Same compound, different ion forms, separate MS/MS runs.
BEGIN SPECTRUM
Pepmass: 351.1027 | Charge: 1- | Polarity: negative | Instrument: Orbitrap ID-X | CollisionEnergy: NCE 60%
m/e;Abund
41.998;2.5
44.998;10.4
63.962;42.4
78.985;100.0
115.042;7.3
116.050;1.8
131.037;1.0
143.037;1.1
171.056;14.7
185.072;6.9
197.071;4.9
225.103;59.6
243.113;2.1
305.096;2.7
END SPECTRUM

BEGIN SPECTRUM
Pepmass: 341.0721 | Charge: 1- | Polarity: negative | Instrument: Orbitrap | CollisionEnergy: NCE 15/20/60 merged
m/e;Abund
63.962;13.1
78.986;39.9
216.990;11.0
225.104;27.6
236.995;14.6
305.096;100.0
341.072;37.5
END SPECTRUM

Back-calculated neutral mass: 306.1045 from 351.1027 as [M+HCOO]-, 306.1027 from 341.0721 as [M+Cl]-.
{"formula": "C15H18N2O3S", "fragments": "from the [M+HCOO]- precursor, 225.103 C14H13N2O-; 171.056 C10H7N2O-; 115.042 C8H5N-; 78.985 CH3O2S-; 63.962 O2S-", "smiles": "CS(=O)(=O)C1CCCN(C(=O)c2ccc3cc[nH]c3c2)C1"}
